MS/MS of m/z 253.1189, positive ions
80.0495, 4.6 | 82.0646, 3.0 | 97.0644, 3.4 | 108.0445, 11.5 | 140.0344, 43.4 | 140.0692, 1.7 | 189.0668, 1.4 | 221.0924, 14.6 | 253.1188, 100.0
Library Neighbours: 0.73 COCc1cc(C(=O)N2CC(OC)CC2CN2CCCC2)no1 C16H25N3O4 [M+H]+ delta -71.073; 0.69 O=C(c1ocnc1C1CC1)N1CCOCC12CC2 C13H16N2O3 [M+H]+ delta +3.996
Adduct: [M+H-CH3OH]+
Candidate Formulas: C9H16F4N6 (+2.0 ppm), C13H20N2O5 (+2.2 ppm), C11H17FN6O2 (-6.6 ppm); 23 CHNOPSFCl formulas within 10 ppm
Formula: C13H20N2O5
Fragments: 221.0924 C11H13N2O3+; 140.0344 C6H6NO3+; 108.0445 C6H6NO+; 97.0644 C6H9O+; 82.0646 C5H8N+; 80.0495 C5H6N+
Neutral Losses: CH4O (methanol) to 221.0924
Rdbe: 5
Smiles: COCc1cc(C(=O)N2CC(OC)CC2COC)no1
Instrument: Bruker timsTOF Pro 2
Collision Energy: stepped 20/40/60 eV
Ccs: 154.1
